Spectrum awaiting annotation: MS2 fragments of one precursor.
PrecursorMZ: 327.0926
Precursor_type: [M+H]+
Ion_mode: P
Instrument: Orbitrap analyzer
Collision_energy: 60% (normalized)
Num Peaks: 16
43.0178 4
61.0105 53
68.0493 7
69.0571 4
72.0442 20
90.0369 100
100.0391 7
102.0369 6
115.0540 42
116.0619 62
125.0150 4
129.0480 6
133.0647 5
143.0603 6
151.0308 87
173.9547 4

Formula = C15H19ClN2O2S
Smiles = CC(=O)NCC(=O)N1CCSC(c2ccccc2Cl)CC1
